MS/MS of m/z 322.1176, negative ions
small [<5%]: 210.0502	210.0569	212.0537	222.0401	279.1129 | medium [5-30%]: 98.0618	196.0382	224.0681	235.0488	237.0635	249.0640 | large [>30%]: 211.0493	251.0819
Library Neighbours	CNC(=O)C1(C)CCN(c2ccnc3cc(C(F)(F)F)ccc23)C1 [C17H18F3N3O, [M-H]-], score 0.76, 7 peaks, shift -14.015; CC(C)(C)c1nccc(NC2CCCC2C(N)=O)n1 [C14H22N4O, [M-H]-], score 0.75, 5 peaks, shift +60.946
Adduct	[M-H]-
Formula	C16H16F3N3O
Smiles	CC1CN(c2ccnc3cc(C(F)(F)F)ccc23)CC1C(N)=O
Instrument	Bruker timsTOF Pro 2
Collision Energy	40 eV
Ccs	175.1
